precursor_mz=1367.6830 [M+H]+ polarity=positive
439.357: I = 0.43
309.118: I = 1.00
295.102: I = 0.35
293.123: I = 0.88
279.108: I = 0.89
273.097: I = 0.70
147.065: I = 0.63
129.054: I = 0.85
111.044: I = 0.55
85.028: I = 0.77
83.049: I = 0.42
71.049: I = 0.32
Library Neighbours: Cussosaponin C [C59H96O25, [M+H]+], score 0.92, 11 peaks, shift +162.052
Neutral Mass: 1366.6769
Formula: C65H106O30
Fragments: 309.118 C12H21O9+; 293.123 C12H21O8+; 279.108 C11H19O8+; 129.054 C6H9O3+; 85.028 C4H5O2+
Class: Lipids and lipid-like molecules / Prenol lipids
Smiles: C1(O)C(OC2C(OC3CCC4(C)C(CCC5(C)C4CC=C4C6CC(C)(C)CCC6(C(=O)OC6OC(COC7OC(CO)C(OC8OC(C)C(O)C(O)C8O)C(O)C7O)C(O)C(O)C6O)CCC45C)C3(C)C)OCC(OC3OC(CO)C(O)C(O)C3O)C2O)OC(C)C(O)C1O
Name: Hederacolchiside E
Main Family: Araliaceae
Instrument: Orbitrap ID-X, MSn scans merged into one pseudo-MS2
Collision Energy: merged NCE 15/20/40/60
